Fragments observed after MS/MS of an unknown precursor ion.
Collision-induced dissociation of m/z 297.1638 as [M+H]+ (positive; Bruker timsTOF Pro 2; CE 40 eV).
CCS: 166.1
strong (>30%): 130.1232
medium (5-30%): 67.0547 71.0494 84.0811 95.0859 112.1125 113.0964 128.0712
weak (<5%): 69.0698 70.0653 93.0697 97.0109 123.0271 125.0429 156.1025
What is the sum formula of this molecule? C15H24N2O2S. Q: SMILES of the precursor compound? C1CCN(C(=O)NCCCc2cccs2)C(CCO)C1.
